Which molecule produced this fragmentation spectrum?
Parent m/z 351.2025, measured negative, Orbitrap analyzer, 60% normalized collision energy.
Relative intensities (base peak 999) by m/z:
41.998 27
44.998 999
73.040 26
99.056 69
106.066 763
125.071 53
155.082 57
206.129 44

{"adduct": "[M+HCOO]-", "neutral_mass": "306.2056", "precursor_ion": "C17H27N4O4-", "fragments": "206.129 C11H16N3O-; 155.082 C7H11N2O2-; 125.071 C6H9N2O-; 106.066 C7H8N-; 99.056 C4H7N2O-", "diagnostic_ions": "41.998 = cyanate", "formula": "C16H26N4O2", "rdbe": "6", "groups": "amide; primary amine; aniline nitrogen; benzene ring", "smiles": "CC(C)C(N)C(=O)NCC(=O)NCCN(C)c1ccccc1"}
